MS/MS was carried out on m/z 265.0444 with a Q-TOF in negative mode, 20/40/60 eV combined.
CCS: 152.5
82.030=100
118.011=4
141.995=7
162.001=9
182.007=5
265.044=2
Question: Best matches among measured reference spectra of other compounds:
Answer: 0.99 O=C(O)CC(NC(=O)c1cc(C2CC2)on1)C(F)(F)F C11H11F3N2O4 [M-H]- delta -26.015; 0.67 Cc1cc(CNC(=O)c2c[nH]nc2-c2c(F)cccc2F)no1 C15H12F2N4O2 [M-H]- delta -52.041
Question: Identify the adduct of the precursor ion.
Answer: [M-H]-
Question: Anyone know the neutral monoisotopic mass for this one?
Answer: 266.0514
Question: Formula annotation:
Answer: C9H9F3N2O4
Question: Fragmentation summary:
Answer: 182.007 C5H3F3NO3-, 162.001 C5H2F2NO3-, 141.995 C5HFNO3-, 118.011 C4H2F2NO-, 82.030 C4H4NO-
Question: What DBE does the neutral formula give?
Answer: 5
Question: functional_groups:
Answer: carboxylic acid; amide; trifluoromethyl
Question: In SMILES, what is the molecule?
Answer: Cc1cc(C(=O)NC(CC(=O)O)C(F)(F)F)no1
